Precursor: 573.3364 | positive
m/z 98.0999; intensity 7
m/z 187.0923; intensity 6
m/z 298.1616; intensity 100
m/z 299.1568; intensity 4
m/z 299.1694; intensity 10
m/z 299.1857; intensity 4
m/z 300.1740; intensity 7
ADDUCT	[2M+Na]+
FORMULA	C14H21N5O
INSTRUMENT	Bruker timsTOF Pro 2
COLLISION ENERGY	60 eV
